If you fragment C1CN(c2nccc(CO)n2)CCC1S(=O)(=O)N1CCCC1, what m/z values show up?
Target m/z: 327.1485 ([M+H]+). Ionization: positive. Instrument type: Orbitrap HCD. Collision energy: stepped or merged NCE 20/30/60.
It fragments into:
productMz = 327.1485; h = 19 | productMz = 256.0751; h = 30 | productMz = 192.1132; h = 100 | productMz = 174.1025; h = 13 | productMz = 164.0815; h = 9 | productMz = 146.0709; h = 5 | productMz = 138.0660; h = 40 | productMz = 120.0552; h = 7 | productMz = 109.0630; h = 3 | productMz = 109.0392; h = 4 | productMz = 107.0600; h = 3 | productMz = 95.0600; h = 2 | productMz = 93.0443; h = 4 | productMz = 84.0440; h = 2 | productMz = 82.0647; h = 9 | productMz = 68.0491; h = 4 | productMz = 56.0492; h = 2 | productMz = 55.0540; h = 3
